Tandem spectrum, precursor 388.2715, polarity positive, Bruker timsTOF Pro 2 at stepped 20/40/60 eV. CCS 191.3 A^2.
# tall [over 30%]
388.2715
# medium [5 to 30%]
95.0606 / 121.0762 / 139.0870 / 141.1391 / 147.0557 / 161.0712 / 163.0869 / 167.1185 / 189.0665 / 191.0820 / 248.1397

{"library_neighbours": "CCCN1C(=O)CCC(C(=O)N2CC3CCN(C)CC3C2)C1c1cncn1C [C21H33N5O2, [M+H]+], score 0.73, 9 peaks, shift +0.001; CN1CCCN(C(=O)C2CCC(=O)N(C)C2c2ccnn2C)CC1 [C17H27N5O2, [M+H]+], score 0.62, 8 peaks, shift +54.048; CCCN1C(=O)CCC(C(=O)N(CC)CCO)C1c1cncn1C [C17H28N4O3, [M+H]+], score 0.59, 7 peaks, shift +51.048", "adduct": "[M+H]+", "formula": "C21H33N5O2", "smiles": "CCCN1C(=O)CCC(C(=O)N2C3CCC2CN(C)CC3)C1c1cncn1C"}
